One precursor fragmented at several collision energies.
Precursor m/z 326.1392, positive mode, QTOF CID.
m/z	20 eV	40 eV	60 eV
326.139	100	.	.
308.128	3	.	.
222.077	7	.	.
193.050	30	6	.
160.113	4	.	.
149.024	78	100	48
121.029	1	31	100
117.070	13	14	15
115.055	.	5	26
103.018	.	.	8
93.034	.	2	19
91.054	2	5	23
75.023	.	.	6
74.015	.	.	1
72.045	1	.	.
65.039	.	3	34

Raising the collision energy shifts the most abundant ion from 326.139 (C19H20NO4+) to 121.029 (C7H5O2+).
ADDUCT	[M+H]+
FRAGMENTS	193.050 C10H9O4+, 149.024 C8H5O3+, 121.029 C7H5O2+, 117.070 C9H9+, 115.055 C9H7+, 93.034 C6H5O+, 91.054 C7H7+, 65.039 C5H5+
FORMULA	C19H19NO4
NAME	3-(2-benzylmorpholine-4-carbonyl)benzoic acid
SMILES	O=C(O)c1cccc(C(=O)N2CCOC(Cc3ccccc3)C2)c1
